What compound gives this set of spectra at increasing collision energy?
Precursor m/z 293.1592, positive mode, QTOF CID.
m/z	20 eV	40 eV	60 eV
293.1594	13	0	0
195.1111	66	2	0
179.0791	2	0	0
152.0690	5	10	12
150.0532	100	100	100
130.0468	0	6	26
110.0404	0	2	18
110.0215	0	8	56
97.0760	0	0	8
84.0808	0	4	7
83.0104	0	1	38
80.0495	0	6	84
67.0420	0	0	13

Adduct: [M+H]+
Key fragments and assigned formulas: 195.1111 C8H14F3N2+, 152.0690 C6H9F3N+, 150.0532 C6H7F3N+, 130.0468 C6H6F2N+, 110.0404 C6H5FN+, 110.0215 C3H3F3N+, 83.0104 C2H2F3+, 80.0495 C5H6N+
Molecular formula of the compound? C12H19F3N4O
Elucidated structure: CCc1nc(CN(C)C2CCN(CC(F)(F)F)C2)no1
